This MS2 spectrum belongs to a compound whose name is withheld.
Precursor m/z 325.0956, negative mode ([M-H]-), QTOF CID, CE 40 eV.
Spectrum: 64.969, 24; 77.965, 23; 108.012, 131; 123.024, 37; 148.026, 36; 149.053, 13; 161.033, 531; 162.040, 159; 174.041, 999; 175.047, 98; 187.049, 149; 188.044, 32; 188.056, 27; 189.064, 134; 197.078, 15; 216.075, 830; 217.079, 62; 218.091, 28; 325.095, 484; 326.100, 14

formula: C11H17F3N4O2S
smiles: CN(C)S(=O)(=O)N1CCC(c2nc(C(F)(F)F)c[nH]2)CC1
